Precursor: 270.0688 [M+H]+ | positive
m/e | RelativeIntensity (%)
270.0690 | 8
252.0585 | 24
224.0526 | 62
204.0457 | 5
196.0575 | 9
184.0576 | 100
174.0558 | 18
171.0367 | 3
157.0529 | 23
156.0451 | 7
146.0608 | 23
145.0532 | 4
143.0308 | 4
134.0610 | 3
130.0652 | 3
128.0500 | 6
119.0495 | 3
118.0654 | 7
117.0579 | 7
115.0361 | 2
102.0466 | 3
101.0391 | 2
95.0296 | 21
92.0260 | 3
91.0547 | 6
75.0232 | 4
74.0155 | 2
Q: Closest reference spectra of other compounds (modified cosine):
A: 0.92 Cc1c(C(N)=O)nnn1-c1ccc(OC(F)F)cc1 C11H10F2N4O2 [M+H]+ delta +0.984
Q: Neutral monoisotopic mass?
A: 269.0612
Q: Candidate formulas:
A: C11H9F2N3O3 (+1.2 ppm), C9H14F2NO4P (-4.9 ppm), C8H16ClN3O3S (+5.3 ppm), C10H14ClF2NO3 (-5.6 ppm), C17H7N3O (+9.7 ppm); 28 CHNOPSFCl formulas within 10 ppm
Q: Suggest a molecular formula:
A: C11H9F2N3O3
Q: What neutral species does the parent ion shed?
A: H2O (water) to 252.0585
Q: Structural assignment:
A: Cc1c(C(=O)O)nnn1-c1ccc(OC(F)F)cc1
Q: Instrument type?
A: Bruker timsTOF Pro 2
Q: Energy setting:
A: stepped 20/40/60 eV
Q: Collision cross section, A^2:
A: 157.3
